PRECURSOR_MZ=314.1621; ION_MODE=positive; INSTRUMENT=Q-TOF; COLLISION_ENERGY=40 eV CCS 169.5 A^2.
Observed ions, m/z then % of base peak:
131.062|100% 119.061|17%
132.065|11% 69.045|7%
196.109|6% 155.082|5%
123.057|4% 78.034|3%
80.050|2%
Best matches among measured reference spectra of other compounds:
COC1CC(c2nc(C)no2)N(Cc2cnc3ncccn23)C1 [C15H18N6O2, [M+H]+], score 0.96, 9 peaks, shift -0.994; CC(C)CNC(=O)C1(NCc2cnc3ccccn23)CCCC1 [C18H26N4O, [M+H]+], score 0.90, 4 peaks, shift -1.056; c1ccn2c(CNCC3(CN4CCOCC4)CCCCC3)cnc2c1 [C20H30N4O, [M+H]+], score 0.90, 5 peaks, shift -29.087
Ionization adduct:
[M+H]+
If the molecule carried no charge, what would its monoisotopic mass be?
313.1539
Suggest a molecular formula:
C16H19N5O2
Structural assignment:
COC1CC(c2nc(C)no2)N(Cc2cnc3ccccn23)C1
Best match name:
5-[(2R,4R)-1-({imidazo[1,2-a]pyridin-3-yl}methyl)-4-methoxypyrrolidin-2-yl]-3-methyl-1,2,4-oxadiazole
